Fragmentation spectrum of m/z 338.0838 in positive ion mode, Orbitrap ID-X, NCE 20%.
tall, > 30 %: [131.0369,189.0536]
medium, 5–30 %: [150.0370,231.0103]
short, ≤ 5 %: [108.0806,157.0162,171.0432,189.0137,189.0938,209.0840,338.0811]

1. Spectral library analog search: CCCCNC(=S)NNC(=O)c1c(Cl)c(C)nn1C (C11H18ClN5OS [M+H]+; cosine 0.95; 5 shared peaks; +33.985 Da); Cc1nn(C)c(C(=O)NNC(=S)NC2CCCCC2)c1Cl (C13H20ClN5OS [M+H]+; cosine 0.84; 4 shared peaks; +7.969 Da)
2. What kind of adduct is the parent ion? [M+H]+
3. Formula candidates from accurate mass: C14H16ClN5OS (+0.3 ppm), C9H19ClF2N3O4P (-1.3 ppm), C12H18ClFN3O3P (+2.0 ppm), C11H22ClF2NO2S2 (+4.9 ppm); 46 CHNOPSFCl formulas within 5 ppm
4. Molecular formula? C14H16ClN5OS
5. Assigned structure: c1(C)ccc(NC(=S)NNC(=O)c2c(Cl)c(C)nn2C)cc1
6. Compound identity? 2-[(4-chloro-1,3-dimethyl-1H-pyrazol-5-yl)carbonyl]-N-(4-methylphenyl)hydrazinecarbothioamide
